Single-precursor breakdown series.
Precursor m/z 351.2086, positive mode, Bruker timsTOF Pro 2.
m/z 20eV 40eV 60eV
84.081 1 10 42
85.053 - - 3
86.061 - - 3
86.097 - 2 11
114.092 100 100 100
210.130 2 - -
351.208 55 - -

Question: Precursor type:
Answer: [M+H]+
Question: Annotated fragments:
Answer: 114.092 C6H12NO+; 86.097 C5H12N+; 84.081 C5H10N+
Question: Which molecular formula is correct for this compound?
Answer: C19H27FN2O3
Question: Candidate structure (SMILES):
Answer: C1CN(C(=O)C2COCCN2CC)CCC1(O)Cc1cccc(F)c1
